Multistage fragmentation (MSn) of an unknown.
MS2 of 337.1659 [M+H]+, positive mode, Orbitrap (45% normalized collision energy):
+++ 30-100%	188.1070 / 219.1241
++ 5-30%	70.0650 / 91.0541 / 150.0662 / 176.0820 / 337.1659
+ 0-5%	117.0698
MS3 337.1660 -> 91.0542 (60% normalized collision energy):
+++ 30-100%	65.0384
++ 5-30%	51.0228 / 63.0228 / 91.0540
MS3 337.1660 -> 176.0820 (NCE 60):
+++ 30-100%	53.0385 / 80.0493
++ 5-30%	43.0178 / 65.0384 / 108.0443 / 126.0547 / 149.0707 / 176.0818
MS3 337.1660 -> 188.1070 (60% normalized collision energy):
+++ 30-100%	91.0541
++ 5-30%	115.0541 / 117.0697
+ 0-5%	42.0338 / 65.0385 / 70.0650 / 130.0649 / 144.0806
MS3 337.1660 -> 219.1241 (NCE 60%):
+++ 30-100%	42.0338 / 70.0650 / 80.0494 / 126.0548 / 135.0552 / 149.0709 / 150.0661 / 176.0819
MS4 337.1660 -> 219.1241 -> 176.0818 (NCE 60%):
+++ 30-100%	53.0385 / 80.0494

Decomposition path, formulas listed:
C19H21N4O2+ -(C12H14N4O2)-> C7H7+
C19H21N4O2+ -(C10H11NO)-> C9H10N3O+
C19H21N4O2+ -(C7H7N3O)-> C12H14NO+
C19H21N4O2+ -(C8H6O)-> C11H15N4O+ -(C2H5N)-> C9H10N3O+
Identify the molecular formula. C19H20N4O2. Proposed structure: Cc1ccc2oc(N3CCN(C(=O)Cc4ccccc4)CC3)nc2n1.
